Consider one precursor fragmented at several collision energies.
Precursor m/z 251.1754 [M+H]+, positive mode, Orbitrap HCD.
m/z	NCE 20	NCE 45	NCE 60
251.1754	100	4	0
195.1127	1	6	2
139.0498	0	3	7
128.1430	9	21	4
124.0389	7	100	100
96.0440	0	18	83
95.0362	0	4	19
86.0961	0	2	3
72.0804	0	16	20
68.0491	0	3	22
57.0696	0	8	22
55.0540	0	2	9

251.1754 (C14H23N2O2+) rules the low-energy spectrum, and 124.0389 (C6H6NO2+) rules the high-energy one.
fragments	128.1430 C8H18N+; 124.0389 C6H6NO2+; 96.0440 C5H6NO+; 95.0362 C5H5NO+; 72.0804 C4H10N+; 68.0491 C4H6N+; 57.0696 C4H9+
formula	C14H22N2O2
smiles	CC(C)CN(CC(C)C)C(=O)c1cncc(O)c1
